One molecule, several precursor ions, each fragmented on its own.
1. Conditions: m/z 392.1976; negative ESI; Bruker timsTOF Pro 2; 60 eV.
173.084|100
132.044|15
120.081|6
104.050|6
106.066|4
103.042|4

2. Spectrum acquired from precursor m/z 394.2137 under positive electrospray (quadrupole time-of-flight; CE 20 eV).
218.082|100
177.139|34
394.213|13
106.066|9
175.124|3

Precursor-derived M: 393.2049 from 392.1976 as [M-H]-; 393.2064 from 394.2137 as [M+H]+.
Formula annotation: C23H27N3O3. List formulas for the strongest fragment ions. from the [M-H]- precursor, 173.084 C11H11NO-, 132.044 C8H6NO-, 120.081 C8H10N-, 106.066 C7H8N-, 104.050 C7H6N-. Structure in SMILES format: Cc1cccc(N2CCN(Cc3ccc(NC(=O)C4CC4C(=O)O)cc3)CC2)c1.
